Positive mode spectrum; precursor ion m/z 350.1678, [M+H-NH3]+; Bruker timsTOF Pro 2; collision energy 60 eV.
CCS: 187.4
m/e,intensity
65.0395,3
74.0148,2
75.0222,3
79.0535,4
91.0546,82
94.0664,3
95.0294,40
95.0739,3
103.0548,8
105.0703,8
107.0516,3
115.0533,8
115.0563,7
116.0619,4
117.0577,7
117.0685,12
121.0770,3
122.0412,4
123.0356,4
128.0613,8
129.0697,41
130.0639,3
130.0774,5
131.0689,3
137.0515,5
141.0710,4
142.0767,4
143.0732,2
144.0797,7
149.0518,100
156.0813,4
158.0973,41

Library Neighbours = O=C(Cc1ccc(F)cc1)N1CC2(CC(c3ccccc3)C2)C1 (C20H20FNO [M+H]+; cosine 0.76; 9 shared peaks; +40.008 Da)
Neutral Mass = 366.1856
Formula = C21H23FN4O
Fragments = 149.0518 C8H6FN2+, 129.0697 C10H9+, 91.0546 C7H7+
Groups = primary amine; tertiary amine; benzene ring; piperidine; aryl fluoride
Smiles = C1CC(CN)(c2ccccc2)CCN1Cc1nc(-c2ccc(F)cc2)no1
Name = 1-(1-{[3-(4-fluorophenyl)-1,2,4-oxadiazol-5-yl]methyl}-4-phenylpiperidin-4-yl)methanamine
